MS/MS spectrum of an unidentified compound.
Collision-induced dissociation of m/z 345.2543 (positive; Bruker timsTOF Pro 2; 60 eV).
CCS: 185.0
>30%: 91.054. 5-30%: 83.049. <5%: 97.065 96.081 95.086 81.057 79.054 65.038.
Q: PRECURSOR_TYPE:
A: [M+H]+
Q: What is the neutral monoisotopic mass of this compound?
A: 344.2464
Q: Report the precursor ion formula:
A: C21H33N2O2+
Q: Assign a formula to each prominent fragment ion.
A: 96.081 C6H10N+, 91.054 C7H7+, 83.049 C5H7O+, 65.038 C5H5+
Q: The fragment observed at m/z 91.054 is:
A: C7H7+
Q: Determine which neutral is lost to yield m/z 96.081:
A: C15H23NO2
Q: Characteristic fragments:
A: 91.054 = benzyl/tropylium
Q: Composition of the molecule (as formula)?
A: C21H32N2O2
Q: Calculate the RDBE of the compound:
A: 7
Q: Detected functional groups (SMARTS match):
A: amide; tertiary amine; benzene ring; pyrrolidine
Q: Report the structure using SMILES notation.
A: CC(C(=O)NCC1CC(C)N(Cc2ccccc2)C1)C1CCOCC1
